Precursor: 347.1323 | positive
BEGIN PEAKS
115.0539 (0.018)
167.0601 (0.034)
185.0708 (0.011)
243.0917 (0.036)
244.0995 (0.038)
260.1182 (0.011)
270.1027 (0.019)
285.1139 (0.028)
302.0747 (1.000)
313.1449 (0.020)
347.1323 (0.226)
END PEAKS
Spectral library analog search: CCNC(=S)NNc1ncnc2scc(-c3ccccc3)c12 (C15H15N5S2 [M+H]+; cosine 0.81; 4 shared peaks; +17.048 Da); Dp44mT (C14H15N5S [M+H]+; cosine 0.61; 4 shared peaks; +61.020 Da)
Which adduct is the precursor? [M+H]+
Computed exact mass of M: 346.1252
Give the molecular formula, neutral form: C20H18N4S
Label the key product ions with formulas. 302.0747 C18H12N3S+; 244.0995 C17H12N2+; 243.0917 C17H11N2+
Canonical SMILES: c1cc(-c2nccc3c2[nH]c2ccccc23)ccc1NC(=S)NCC
Identify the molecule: N-[4-(9H-beta-carbolin-1-yl)phenyl]-N'-ethylthiourea
MS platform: Orbitrap ID-X
Energy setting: stepped or merged NCE 20/30/60
